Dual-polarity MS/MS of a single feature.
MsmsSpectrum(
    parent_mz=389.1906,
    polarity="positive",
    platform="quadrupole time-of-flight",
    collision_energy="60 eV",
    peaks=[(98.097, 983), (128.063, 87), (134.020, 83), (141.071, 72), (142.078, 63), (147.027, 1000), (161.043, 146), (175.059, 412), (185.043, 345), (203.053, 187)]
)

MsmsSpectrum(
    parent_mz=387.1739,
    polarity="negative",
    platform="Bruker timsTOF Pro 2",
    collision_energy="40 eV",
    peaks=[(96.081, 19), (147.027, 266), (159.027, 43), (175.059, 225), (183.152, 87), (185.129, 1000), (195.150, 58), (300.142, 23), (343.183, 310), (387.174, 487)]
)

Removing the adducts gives 388.1833 from 389.1906 as [M+H]+; 388.1812 from 387.1739 as [M-H]-.
Top-ranked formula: C21H28N2O3S
Annotated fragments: from the [M+H]+ precursor, 203.053 C12H11OS+; 185.043 C12H9S+; 175.059 C11H11S+; 147.027 C9H7S+; 98.097 C6H12N+
Q: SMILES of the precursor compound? c1sc2ccccc2c1CCCC(=O)N1CCCC(N(C)CC(=O)O)CC1
Any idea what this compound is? 2-({1-[4-(1-benzothiophen-3-yl)butanoyl]azepan-4-yl}(methyl)amino)acetic acid
